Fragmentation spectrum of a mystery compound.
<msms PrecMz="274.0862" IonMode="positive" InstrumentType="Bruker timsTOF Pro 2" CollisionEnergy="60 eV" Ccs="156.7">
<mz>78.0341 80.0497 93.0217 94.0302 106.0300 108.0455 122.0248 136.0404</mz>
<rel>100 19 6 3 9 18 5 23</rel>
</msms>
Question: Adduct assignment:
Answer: [M+H]+
Question: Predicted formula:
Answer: C10H15N3O4S
Question: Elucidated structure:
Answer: COc1ncccc1C(=O)NCC(C)S(N)(=O)=O
